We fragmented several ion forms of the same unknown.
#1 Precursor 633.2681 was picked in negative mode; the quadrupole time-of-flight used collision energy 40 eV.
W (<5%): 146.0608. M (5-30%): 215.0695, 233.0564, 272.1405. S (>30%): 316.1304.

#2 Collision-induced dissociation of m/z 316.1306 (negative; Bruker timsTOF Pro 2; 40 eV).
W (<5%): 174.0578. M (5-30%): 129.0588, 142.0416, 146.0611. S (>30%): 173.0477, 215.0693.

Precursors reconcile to 317.1377 from 633.2681 as [2M-H]-; 317.1379 from 316.1306 as [M-H]-.
FORMULA	C16H19N3O4
FRAGMENTS	from the [2M-H]- precursor, 316.1304 C16H18N3O4-, 272.1405 C15H18N3O2-
SMILES	CC(NC(=O)c1cccc(C(=O)O)c1)c1nc(C(C)(C)C)no1
NAME	3-{[1-(3-tert-butyl-1,2,4-oxadiazol-5-yl)ethyl]carbamoyl}benzoic acid
